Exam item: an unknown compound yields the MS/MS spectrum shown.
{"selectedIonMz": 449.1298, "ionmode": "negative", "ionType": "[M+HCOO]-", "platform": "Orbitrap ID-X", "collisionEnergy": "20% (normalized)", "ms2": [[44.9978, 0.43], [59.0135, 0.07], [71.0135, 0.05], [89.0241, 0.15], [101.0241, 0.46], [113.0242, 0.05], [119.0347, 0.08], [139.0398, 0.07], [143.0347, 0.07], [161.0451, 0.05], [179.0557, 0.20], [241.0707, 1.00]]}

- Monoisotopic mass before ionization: 404.1319
- Identify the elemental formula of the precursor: C18H25O13-
- What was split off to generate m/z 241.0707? C7H12O7
- Is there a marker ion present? 113.0242 = hexuronic-acid or hexose ring fragment; 59.0135 = acetate or sugar cross-ring ion
- What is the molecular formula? C17H24O11
- Compute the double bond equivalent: 6
- Compound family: Terpene glycosides
- 2D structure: COC(=O)C1=COC(OC2OC(CO)C(O)C(O)C2O)C2C(CO)=CCC12O
- Best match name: Theviridoside
- Reported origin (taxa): Thevetia peruviana, Recordia reitzii, Lantana camara and 2 more
